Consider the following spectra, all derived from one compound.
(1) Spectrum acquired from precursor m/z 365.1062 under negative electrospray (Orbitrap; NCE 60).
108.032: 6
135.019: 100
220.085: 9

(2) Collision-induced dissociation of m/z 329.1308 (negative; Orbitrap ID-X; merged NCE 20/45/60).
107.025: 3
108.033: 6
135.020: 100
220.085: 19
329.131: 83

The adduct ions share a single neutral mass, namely 330.1368 from 365.1062 as [M+Cl]-; 330.1381 from 329.1308 as [M-H]-.
{"formula": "C18H19FN2O3", "fragments": "from the [M-H]- precursor, 220.085 C11H12N2O3-; 135.020 C6H3N2O2-; 108.033 C5H4N2O-; 107.025 C5H3N2O-", "smiles": "c1cc(F)cc(Cn2cc(NC(=O)C3CCCOC3)ccc2=O)c1"}
